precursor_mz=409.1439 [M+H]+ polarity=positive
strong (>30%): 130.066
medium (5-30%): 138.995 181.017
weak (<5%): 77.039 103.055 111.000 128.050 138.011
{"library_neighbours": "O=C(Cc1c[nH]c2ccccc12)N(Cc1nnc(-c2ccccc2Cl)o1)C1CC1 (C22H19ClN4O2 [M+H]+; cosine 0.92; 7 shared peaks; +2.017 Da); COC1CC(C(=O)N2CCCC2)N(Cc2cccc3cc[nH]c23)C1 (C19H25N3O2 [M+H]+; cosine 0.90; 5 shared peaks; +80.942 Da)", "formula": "C22H21ClN4O2", "diagnostic_ions": "130.066 = indolylmethyl (quinolinium)", "smiles": "CCCN(Cc1nnc(-c2ccccc2Cl)o1)C(=O)Cc1c[nH]c2ccccc12", "instrument": "Bruker timsTOF Pro 2", "collision_energy": "60 eV", "ccs": "194.3"}
